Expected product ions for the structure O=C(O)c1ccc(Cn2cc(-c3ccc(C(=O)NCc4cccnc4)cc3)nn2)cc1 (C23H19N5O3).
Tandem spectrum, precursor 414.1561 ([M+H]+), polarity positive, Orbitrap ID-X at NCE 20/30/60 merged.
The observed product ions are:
strong (>30%): 107.0486 [C7H7O+] 135.0435 [C8H7O2+] 251.1050 340.1439 368.1388 414.1560 [C23H20N5O3+]
medium (5-30%): 92.0490 [C6H6N+] 107.0598 [C6H7N2+] 108.0677 [C6H8N2+] 143.0361 204.0806 232.0758 249.0784 250.0861 278.0811 293.0922 386.1499
weak (<5%): 129.0567 205.0884 234.0909
